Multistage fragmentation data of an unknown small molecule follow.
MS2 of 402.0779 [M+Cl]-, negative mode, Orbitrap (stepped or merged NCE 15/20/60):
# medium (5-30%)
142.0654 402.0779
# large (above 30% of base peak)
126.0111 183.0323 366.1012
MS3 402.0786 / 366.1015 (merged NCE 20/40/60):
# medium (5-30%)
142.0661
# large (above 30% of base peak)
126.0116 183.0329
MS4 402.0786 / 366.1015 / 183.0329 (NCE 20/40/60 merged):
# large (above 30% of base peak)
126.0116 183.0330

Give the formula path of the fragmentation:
C20H18Cl2N3O2-, minus ClH gives C20H17ClN3O2-, minus C12H9NO gives C8H8ClN2O-
Which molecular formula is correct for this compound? C20H18ClN3O2. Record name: N-{[(4-chlorophenyl)carbamoyl]methyl}-3-(quinolin-2-yl)propanamide. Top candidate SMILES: O=C(CCc1ccc2ccccc2n1)NCC(=O)Nc1ccc(Cl)cc1.
